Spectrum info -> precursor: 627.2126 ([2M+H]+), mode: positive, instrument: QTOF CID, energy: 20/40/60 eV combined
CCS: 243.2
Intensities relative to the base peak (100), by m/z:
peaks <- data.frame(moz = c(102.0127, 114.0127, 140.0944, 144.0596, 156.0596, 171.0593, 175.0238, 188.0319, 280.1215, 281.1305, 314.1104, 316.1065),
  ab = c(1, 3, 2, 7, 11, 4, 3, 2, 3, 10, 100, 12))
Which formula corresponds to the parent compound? C12H19N5OS2
Assign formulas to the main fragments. 314.1104 C12H20N5OS2+, 171.0593 C7H11N2OS+, 144.0596 C5H10N3S+
Inferred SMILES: CC(C)Nc1nnc(SCc2nnc(C(C)(C)C)o2)s1
